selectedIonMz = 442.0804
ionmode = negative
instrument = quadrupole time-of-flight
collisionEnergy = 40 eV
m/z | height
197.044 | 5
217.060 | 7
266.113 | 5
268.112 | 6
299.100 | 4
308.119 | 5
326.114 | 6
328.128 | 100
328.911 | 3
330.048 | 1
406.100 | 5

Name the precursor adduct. [M+Cl]-. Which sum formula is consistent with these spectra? C16H20F3N3O4S. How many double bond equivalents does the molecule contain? 7. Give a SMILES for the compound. O=S(C)(=O)N1CCCC(C(=O)Nc2ccc(NC(C)=O)cc2C(F)(F)F)C1.
